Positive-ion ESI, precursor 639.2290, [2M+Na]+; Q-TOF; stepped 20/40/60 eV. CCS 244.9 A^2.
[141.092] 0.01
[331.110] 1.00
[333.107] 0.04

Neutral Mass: 308.1195
Formula: C15H20N2O3S
Smiles: COC(=O)NCCC(=O)N1CCC(C)Sc2ccccc21
